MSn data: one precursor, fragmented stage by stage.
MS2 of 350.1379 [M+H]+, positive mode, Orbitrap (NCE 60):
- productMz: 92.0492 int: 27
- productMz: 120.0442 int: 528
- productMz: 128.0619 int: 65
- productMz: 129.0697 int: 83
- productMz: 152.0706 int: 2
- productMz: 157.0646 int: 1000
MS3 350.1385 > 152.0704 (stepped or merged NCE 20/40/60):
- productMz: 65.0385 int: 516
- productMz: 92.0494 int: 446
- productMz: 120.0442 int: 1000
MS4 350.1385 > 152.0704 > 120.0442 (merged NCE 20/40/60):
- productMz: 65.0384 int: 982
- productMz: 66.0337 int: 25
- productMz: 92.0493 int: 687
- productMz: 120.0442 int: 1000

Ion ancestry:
C21H20NO4+ -(C13H10O2)-> C8H10NO2+ -(CH4O)-> C7H6NO+
Q: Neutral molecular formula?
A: C21H19NO4
Q: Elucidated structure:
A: COC(=O)c1ccccc1NC(=O)CCc1ccc(-c2ccccc2)o1
